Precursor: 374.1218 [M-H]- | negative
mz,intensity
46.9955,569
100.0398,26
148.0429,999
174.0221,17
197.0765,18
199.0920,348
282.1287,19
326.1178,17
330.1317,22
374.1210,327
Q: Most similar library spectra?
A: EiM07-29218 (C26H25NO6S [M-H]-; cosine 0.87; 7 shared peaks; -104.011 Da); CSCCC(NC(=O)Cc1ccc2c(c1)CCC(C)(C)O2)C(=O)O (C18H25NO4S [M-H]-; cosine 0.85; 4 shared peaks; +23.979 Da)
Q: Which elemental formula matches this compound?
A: C20H22FNO3S
Q: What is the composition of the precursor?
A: C20H21FNO3S-
Q: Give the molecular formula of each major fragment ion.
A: 199.0920 C14H12F-; 148.0429 C5H10NO2S-; 46.9955 CH3S-
Q: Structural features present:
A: carboxylic acid, amide, thioether, benzene ring, aryl fluoride
Q: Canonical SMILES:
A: CSCCC(NC(=O)C(C)c1ccc(-c2ccccc2)c(F)c1)C(=O)O
Q: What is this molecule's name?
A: Flurbiprofen L-methionine
Q: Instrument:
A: Orbitrap ID-X
Q: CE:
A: stepped or merged NCE 20/30/60
